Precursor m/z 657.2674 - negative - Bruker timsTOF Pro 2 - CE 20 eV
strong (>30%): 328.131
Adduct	[2M-H]-
Neutral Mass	329.1376
Formula	C17H19N3O4
Precursor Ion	C34H37N6O8-
